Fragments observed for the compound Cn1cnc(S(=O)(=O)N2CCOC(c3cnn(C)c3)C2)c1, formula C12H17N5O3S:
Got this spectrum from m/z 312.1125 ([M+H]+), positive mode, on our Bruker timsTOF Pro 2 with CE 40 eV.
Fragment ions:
81.0448 / 327 = C4H5N2+, 82.0527 / 733 = C4H6N2+
83.0606 / 785 = C4H7N2+, 95.0604 / 364 = C5H7N2+
96.0680 / 164 = C5H8N2+, 107.0605 / 232 = C6H7N2+
109.0759 / 335 = C6H9N2+, 111.0559 / 291 = C5H7N2O+
134.0715 / 157 = C7H8N3+, 136.0873 / 1000 = C7H10N3+
145.0066 / 702 = C4H5N2O2S+, 147.0227 / 394
163.0175 / 170, 167.1060 / 296
175.0982 / 914, 188.0497 / 255 = C6H10N3O2S+
Collision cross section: 166.7
